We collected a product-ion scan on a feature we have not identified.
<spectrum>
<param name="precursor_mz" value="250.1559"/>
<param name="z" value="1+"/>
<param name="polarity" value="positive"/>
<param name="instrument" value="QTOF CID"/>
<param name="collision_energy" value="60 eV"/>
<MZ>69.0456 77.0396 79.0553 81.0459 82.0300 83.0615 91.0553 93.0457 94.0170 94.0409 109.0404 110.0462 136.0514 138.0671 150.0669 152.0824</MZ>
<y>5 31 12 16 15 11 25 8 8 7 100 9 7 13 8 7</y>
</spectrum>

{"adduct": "[M+H]+", "formula": "C13H19N3O2", "smiles": "COc1ccnc(N2CCCC3(CCO3)CC2)n1", "name": "7-(4-methoxypyrimidin-2-yl)-1-oxa-7-azaspiro[3.6]decane"}
